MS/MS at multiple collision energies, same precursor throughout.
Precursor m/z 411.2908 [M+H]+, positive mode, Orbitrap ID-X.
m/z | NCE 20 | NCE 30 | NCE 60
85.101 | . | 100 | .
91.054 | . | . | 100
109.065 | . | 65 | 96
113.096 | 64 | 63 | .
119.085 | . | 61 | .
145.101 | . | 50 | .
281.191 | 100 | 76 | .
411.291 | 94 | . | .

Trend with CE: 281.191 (C20H25O+) dominant early, 91.054 (C7H7+) dominant late.
Which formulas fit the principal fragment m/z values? 281.191 C20H25O+, 145.101 C11H13+, 119.085 C9H11+, 113.096 C7H13O+, 109.065 C7H9O+, 91.054 C7H7+, 85.101 C6H13+
Candidate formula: C27H38O3
Title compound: norethisteroneenanthate
Compound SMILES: C12(C)CCC3C4CCC(=O)C=C4CCC3C1CCC2(C#C)OC(=O)CCCCCC
